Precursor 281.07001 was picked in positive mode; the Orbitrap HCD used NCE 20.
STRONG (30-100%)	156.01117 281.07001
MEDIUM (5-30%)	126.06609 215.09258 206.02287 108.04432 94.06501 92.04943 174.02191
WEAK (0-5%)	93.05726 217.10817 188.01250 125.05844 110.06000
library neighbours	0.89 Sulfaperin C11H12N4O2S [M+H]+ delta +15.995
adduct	[M+H]+
neutral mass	280.0630
candidate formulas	C9H14F2N4S2 (-0.2 ppm), C11H12N4O3S (-1.0 ppm), C9H6F2N8O (-1.9 ppm), C12H5FN8 (+2.2 ppm), C13H13ClN2O3 (+4.5 ppm); 22 CHNOPSFCl formulas within 5 ppm
formula	C11H12N4O3S
precursor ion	C11H13N4O3S+
fragments	156.01117 C6H6NO2S+; 126.06609 C5H8N3O+; 94.06501 C6H8N+
smiles	c1cc(N)ccc1S(=O)(=O)Nc1ncc(OC)cn1
name	sulfameter
